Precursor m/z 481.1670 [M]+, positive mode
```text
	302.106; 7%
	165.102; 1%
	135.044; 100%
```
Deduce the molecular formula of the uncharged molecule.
C33H23NO3
MS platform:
Orbitrap ID-X
Energy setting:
NCE 45%
